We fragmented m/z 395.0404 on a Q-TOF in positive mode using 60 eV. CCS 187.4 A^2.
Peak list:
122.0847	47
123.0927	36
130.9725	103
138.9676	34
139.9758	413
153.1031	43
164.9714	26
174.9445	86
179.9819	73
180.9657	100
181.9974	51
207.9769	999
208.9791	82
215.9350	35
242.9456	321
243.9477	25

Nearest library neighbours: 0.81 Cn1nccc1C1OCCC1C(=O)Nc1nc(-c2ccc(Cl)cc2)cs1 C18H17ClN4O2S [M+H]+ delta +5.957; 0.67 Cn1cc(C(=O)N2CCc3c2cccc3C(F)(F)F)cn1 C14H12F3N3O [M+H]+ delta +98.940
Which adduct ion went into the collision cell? [M+H]+
exact_mass_neutral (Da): 394.0325
Formula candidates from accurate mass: C15H7N8O4P (+0.9 ppm), C19H8F2N4O2S (-1.2 ppm), C16H15ClN4O2S2 (+1.6 ppm), C10H15Cl2F3N6OS (-6.6 ppm), C10H11ClF4N4O6 (+7.1 ppm); 238 CHNOPSFCl formulas within 10 ppm
Give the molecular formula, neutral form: C16H15ClN4O2S2
Identify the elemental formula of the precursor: C16H16ClN4O2S2+
What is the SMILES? Cn1nccc1C1OCCC1C(=O)Nc1nc(-c2ccc(Cl)s2)cs1
